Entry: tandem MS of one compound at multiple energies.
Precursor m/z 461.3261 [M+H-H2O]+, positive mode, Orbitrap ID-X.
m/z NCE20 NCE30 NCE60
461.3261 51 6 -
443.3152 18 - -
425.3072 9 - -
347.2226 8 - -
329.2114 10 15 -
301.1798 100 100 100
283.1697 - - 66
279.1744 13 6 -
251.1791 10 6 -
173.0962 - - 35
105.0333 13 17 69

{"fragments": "443.3152 C28H43O4+; 329.2114 C21H29O3+; 301.1798 C19H25O3+; 283.1697 C19H23O2+; 173.0962 C12H13O+; 105.0333 C7H5O+", "formula": "C28H46O6", "smiles": "CC(C)C(C)CC(O)C(C)(O)C1CCC2(O)C3=CC(=O)C4CC(O)C(O)CC4(C)C3CCC12C"}
